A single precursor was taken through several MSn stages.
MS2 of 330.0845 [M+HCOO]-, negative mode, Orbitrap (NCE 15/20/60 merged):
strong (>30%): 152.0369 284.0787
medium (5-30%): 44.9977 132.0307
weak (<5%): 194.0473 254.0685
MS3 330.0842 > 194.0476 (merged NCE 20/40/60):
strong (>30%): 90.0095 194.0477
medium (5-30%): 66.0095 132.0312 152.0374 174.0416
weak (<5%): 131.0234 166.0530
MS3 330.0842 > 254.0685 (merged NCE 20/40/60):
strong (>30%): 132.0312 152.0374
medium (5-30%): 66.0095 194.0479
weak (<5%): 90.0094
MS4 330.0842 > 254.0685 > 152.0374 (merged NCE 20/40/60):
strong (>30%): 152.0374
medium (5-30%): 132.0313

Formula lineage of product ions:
C11H13FN5O6- -(C2H4O3)-> C9H9FN5O3- -(C4H6O3)-> C5H3FN5-
1. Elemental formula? C10H12FN5O4
2. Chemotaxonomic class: Nucleosides, nucleotides, and analogues > Purine nucleosides
3. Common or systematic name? Fludarabine
4. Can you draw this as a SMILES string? n1cn(C2OC(CO)C(O)C2O)c2nc(F)nc(N)c12
